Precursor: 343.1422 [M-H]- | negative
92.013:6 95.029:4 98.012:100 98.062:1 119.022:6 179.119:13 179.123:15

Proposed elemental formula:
C17H20N4O4
Precursor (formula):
C17H19N4O4-
Which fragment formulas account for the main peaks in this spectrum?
179.119 C10H15N2O-; 98.012 C3H2N2O2-; 92.013 C5H2NO-
Structure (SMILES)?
O=C1NC2(CCCCCCC2)C(=O)N1Cc1nc(-c2ccoc2)no1
Which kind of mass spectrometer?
Bruker timsTOF Pro 2
CE:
60 eV
CCS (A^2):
187.2
